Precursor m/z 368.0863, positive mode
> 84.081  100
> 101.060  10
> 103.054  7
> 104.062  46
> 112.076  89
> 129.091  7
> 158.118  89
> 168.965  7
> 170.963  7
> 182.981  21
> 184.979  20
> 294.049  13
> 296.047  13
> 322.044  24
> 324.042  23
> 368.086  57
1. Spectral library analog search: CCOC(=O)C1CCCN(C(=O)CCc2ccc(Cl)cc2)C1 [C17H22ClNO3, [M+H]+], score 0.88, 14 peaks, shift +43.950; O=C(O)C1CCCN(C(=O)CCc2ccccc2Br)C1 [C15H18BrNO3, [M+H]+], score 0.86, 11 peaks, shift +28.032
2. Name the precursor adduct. [M+H]+
3. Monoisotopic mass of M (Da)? 367.0783
4. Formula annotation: C17H22BrNO3
5. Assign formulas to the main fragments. 322.044 C15H17BrNO2+, 158.118 C8H16NO2+, 112.076 C6H10NO+, 104.062 C8H8+, 84.081 C5H10N+
6. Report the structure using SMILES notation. CCOC(=O)C1CCCN(C(=O)CCc2cccc(Br)c2)C1
7. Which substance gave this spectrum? ethyl 1-[3-(3-bromophenyl)propanoyl]piperidine-3-carboxylate
8. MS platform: Bruker timsTOF Pro 2
9. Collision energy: stepped 20/40/60 eV
10. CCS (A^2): 169.5
